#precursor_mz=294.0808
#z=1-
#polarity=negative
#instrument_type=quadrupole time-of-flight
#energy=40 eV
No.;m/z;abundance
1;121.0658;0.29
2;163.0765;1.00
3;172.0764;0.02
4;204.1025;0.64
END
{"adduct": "[M-H]-", "neutral_mass": "295.0878", "precursor_ion": "C14H16NO4S-", "fragments": "204.1025 C12H14NO2-, 121.0658 C8H9O-", "formula": "C14H17NO4S", "rdbe": "7", "groups": "carboxylic acid; amide; methoxy; thioether; benzene ring", "smiles": "COCc1ccc(C(=O)NC2(C(=O)O)CCSC2)cc1"}
